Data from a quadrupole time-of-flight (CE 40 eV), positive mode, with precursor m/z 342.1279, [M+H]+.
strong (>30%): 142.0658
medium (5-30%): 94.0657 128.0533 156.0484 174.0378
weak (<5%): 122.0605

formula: C18H19N3O2S
smiles: CC12CCC(=O)N1C(C(=O)NCc1cccc3cccnc13)CS2
